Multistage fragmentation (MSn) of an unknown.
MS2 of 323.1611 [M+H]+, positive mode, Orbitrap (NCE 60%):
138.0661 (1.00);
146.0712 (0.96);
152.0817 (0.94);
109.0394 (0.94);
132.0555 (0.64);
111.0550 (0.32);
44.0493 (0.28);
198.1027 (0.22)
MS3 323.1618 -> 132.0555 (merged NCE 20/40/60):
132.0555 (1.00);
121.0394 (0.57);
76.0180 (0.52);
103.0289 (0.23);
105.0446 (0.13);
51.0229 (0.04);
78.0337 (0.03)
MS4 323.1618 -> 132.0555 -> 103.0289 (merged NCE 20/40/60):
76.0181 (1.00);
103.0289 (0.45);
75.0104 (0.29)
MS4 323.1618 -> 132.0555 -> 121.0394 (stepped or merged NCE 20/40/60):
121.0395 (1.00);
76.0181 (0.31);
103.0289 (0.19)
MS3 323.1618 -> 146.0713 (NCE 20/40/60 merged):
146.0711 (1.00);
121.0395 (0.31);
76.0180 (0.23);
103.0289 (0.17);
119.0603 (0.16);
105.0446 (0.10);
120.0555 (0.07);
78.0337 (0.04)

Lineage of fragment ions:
C17H19N6O+ -(C10H13N3O)-> C7H6N3+ -(CH3N)-> C6H3N2+
C17H19N6O+ -(C9H11N3O)-> C8H8N3+
1. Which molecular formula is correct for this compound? C17H18N6O
2. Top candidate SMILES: COc1ccnc(N2CC3CN(c4ccc(C#N)cn4)CC3C2)n1
